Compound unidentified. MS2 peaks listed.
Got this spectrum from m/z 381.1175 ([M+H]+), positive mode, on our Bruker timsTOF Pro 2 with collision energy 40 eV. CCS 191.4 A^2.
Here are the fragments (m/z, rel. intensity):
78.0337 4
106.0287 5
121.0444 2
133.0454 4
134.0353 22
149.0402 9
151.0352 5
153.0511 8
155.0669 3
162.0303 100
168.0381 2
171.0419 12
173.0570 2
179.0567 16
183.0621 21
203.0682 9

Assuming [M+H]+, subtracting the adduct gives 381.1175 - 1.0073 = 380.1102 Da for the neutral.
How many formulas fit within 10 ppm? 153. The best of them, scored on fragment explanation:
C12H13FN10O4 -0.8 ppm, 100%
C14H16F4N4O4 -1.4 ppm, 100%
C17H15F3N4O3 +1.6 ppm, 100%
Fragment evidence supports C17H15F3N4O3 and C12H13FN10O4 equally; accepted formula C17H15F3N4O3 at +1.6 ppm with RDBE 11.
Identify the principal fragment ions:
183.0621 C10H9F2O+, loss of C7H7FN4O2
179.0567 C7H7N4O2+, loss of C10H9F3O
171.0419 C9H6F3+, loss of C8H10N4O3
162.0303 C7H4N3O2+, loss of C10H12F3NO
134.0353 C6H4N3O+, loss of C11H12F3NO2
Candidate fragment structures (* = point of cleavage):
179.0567 *NC(=O)c1ccc2n[nH]c(=O)n2c1
171.0419 *CC(*)c1cccc(C(F)(F)F)c1
162.0303 *C(=O)c1ccc2n[nH]c(=O)n2c1
134.0353 *c1ccc2n[nH]c(=O)n2c1
ID: C(OC)C(NC(=O)c1ccc2n[nH]c(=O)n2c1)c1cccc(C(F)(F)F)c1  FORMULA: C17H15F3N4O3
